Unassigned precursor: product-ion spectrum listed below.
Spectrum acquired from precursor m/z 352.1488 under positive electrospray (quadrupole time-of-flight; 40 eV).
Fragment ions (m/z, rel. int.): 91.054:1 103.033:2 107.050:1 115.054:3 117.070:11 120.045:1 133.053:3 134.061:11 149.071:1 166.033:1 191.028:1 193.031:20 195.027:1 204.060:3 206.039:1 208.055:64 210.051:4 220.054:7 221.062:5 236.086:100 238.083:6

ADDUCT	[M+H]+
FORMULA	C20H21N3OS
SMILES	CCn1c(SC2Cc3ccccc3C2)nnc1-c1ccccc1OC
